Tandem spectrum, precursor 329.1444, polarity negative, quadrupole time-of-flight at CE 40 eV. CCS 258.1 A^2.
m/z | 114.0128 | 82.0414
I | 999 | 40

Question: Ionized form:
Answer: [M-H]-
Question: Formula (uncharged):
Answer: C17H22N4OS
Question: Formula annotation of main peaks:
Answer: 114.0128 C3H4N3S-, 82.0414 C3H4N3-
Question: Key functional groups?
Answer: amide, thioether, benzene ring
Question: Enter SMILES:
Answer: Cc1nnc(SCCC(=O)NC2CCCCc3ccccc32)[nH]1
